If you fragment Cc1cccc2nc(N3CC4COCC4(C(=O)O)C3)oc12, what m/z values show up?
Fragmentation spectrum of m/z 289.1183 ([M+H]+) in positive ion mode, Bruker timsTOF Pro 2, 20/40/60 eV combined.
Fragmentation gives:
strong (>30%): 289.119
medium (5-30%): 161.071 243.113 175.087 213.103 271.108
weak (<5%): 83.050 134.060
